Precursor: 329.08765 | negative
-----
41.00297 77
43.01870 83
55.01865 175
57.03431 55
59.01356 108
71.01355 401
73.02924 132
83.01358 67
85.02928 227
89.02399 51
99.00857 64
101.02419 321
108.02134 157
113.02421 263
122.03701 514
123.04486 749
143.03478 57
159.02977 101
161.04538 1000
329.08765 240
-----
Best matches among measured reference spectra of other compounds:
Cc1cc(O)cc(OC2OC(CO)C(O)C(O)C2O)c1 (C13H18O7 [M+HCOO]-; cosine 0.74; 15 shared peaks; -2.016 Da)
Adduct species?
[M-H]-
Deduce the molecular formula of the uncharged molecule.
C14H18O9
Determine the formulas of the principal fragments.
161.04538 C6H9O5-, 123.04486 C7H7O2-, 122.03701 C7H6O2-, 101.02419 C4H5O3-, 71.01355 C3H3O2-
Key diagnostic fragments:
113.02421 = hexuronic-acid or hexose ring fragment, 59.01356 = acetate or sugar cross-ring ion
Ontology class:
Organooxygen compounds / Carbohydrates and carbohydrate conjugates
Which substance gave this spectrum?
Phaseoloidin
Compound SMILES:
O=C(O)Cc1cc(O)ccc1OC1OC(CO)C(O)C(O)C1O
Instrument:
Orbitrap ID-X, MSn scans merged into one pseudo-MS2
Which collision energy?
stepped or merged NCE 15/20/40/60
